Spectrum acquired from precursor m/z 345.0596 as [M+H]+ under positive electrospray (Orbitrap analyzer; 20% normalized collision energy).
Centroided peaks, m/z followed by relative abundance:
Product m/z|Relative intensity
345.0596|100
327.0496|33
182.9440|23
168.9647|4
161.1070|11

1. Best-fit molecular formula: C17H17BrN2O
2. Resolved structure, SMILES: O=C(Nc1ccccc1N1CCCC1)c1ccccc1Br
